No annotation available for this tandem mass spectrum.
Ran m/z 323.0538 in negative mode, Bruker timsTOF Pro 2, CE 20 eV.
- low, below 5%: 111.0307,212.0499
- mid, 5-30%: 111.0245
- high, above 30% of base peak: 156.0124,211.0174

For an [M-H]- ion, the uncharged species has mass 323.0538 + 1.0073 = 324.0611 Da.
94 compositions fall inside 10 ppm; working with C14H16N2O3S2 (+2.6 ppm; RDBE 8).
My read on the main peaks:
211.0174 C8H7N2O3S-, loss of C6H8S
156.0124 C6H6NO2S-, loss of C8H9NOS
Interpreted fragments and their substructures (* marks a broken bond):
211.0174 *C(=O)NCc1nc(C(=O)OCC)cs1
156.0124 *c1nc(C(=O)OCC)cs1
Final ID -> CCOC(=O)c1csc(CNC(=O)c2sccc2CC)n1 | C14H16N2O3S2
